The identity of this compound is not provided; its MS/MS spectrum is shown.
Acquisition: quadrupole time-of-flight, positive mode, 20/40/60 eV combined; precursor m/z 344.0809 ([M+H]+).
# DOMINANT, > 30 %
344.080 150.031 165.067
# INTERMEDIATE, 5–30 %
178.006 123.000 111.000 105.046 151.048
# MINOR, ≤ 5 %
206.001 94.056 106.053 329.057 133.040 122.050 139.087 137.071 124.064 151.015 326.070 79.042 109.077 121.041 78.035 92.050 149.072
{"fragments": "329.057 C16H12ClN3O3+, 206.001 C10H5ClNO2+, 178.006 C9H5ClNO+, 111.000 C6H4Cl+, 106.053 C6H6N2+", "formula": "C17H14ClN3O3", "smiles": "c1(NC(=O)c2cc(-c3cccc(Cl)c3)no2)cc(C)cnc1OC"}
